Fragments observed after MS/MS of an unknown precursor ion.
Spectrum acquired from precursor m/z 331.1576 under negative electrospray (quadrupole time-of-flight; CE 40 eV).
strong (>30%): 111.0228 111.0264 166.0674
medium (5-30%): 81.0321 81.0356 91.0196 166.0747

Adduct [M-H]- -> M = 331.1576 + 1.0073 = 332.1649 Da
10 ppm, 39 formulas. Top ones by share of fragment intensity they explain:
C17H21FN4O2 +0.1 ppm, 100%
C8H23F2N8O2P -0.3 ppm, 100%
C15H26FN2O3P -4.9 ppm, 100%
Candidate C17H21FN4O2 preferred (+0.1 ppm, RDBE 9); candidates such as C8H23F2N8O2P achieve the same coverage only with more heteroatom kinds.
Breaking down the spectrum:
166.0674 C9H9FNO-, loss of C8H11N3O
111.0264 C6H4FO-, loss of C11H16N4O
111.0228 C9H3-, loss of C8H17FN4O2
Bond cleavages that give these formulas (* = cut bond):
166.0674 *NC1CCOc2ccc(F)cc21
111.0264 *Oc1ccc(F)cc1*
Annotation: O=C(Nc1cnn(C(C)(C)C)c1)NC1CCOc2ccc(F)cc21, C17H21FN4O2
